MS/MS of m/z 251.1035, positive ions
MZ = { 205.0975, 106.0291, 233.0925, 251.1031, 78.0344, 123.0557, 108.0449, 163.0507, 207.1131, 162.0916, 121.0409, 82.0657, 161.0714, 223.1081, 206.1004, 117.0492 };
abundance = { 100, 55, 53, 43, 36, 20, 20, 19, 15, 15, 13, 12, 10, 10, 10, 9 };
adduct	[M+H]+
candidate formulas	C9H15FN2O5 (-1.1 ppm), C15H13F3 (-2.8 ppm), C12H14N2O4 (+3.5 ppm), C10H16F2N2OS (+4.3 ppm), C12H15ClN4 (-9.2 ppm); 15 CHNOPSFCl formulas within 10 ppm
formula	C12H14N2O4
precursor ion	C12H15N2O4+
fragments	233.0925 C12H13N2O3+; 207.1131 C11H15N2O2+; 205.0975 C11H13N2O2+; 163.0507 C8H7N2O2+; 123.0557 C6H7N2O+; 108.0449 C6H6NO+; 106.0291 C6H4NO+; 78.0344 C5H4N+
groups	carboxylic acid, amide, pyridine
smiles	C1COC(CNC(=O)c2ccnc(C(=O)O)c2)C1
instrument	Bruker timsTOF Pro 2
collision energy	stepped 20/40/60 eV
ccs	162.9
